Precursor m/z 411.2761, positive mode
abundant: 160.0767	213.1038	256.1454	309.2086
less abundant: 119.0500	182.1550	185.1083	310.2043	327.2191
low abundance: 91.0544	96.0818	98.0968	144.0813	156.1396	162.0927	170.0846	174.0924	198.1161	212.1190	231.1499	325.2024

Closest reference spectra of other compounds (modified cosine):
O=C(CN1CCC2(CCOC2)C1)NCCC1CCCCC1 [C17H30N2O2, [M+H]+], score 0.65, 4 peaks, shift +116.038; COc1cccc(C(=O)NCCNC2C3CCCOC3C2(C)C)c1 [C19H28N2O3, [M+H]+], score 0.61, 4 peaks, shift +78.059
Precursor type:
[M+H]+
Formula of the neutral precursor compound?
C24H34N4O2
Which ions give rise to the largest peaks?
309.2086 C19H25N4+; 256.1454 C15H18N3O+; 213.1038 C13H13N2O+; 185.1083 C12H13N2+; 160.0767 C10H10NO+
Indicative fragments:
91.0544 = benzyl/tropylium
Count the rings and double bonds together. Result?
10
2D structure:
Cc1cc(C)n(Cc2cccc(C(=O)N3CCN(C(=O)C(C)(C)C)CC3(C)C)c2)n1
Which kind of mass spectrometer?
Bruker timsTOF Pro 2
Which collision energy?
40 eV
CCS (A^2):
196.4
